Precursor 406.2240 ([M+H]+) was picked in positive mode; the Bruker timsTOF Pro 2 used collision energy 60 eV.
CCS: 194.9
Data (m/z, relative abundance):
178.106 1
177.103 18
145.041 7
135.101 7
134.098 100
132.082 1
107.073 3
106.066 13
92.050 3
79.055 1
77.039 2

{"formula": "C23H27N5O2", "smiles": "Cc1cccc(CCCNC(=O)N2CCC(c3nc(-c4ccccc4)no3)CC2)n1"}
